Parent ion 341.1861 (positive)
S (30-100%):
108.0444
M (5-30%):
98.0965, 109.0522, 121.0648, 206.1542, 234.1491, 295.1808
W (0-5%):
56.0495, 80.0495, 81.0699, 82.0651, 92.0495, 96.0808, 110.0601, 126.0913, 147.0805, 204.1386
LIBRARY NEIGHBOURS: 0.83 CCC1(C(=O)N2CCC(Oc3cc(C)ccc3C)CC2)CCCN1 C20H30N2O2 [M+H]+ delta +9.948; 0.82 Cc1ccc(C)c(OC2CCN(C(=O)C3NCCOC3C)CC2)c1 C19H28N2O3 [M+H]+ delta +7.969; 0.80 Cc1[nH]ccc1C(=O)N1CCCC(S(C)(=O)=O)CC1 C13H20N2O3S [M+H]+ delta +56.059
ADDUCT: [M+H]+
FORMULA: C20H24N2O3
FRAGMENTS: 234.1491 C14H20NO2+; 206.1542 C13H20NO+; 108.0444 C6H6NO+
GROUPS: amide, alcohol, methoxy, benzene ring, pyridine, piperidine
SMILES: COc1ccc(CC2CCN(C(=O)C(O)c3cccnc3)CC2)cc1
INSTRUMENT: Orbitrap ID-X
COLLISION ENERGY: NCE 45
